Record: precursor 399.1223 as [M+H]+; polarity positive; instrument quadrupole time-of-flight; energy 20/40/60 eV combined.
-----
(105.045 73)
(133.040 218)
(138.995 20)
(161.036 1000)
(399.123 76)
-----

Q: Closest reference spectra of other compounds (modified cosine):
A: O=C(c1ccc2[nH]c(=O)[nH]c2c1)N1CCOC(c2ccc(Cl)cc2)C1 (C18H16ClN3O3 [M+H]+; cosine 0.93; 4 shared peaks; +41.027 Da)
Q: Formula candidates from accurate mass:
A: C13H24ClF4N2O3P (+0.3 ppm), C20H19ClN4O3 (+1.1 ppm), C13H21F2N4O6P (-4.2 ppm), C15H17ClF2N8O (-8.0 ppm); 186 CHNOPSFCl formulas within 10 ppm
Q: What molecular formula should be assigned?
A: C20H19ClN4O3
Q: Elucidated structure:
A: O=C(c1ccc(Cl)cc1)N1CCCN(C(=O)c2ccc3[nH]c(=O)[nH]c3c2)CC1
Q: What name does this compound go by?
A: 5-[4-(4-chlorobenzoyl)-1,4-diazepane-1-carbonyl]-2,3-dihydro-1H-1,3-benzodiazol-2-one
